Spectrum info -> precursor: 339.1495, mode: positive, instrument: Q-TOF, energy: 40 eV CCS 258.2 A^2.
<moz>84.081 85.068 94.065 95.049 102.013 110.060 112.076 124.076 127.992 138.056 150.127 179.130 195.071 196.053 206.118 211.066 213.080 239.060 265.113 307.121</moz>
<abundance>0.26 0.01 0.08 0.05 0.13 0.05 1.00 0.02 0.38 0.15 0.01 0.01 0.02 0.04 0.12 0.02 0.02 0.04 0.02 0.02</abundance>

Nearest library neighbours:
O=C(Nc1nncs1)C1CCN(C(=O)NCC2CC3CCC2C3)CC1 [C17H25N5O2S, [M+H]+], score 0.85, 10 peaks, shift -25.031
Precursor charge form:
[M+H]+
Neutral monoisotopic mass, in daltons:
338.1413
Formulas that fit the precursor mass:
C12H20F6N2O2 (-2.0 ppm), C11H21F2N6O2P (-2.8 ppm), C15H22N4O3S (+2.8 ppm), C10H23ClN8OS (+5.4 ppm), C15H19FN4O4 (+9.4 ppm); 52 CHNOPSFCl formulas within 10 ppm
Neutral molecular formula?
C15H22N4O3S
Substructure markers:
84.081 = tetrahydropyridinium (piperidine type)
Detected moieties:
amide; methoxy; piperidine
Structural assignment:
COC1(CC(=O)N2CCC(C(=O)Nc3nncs3)CC2)CCC1
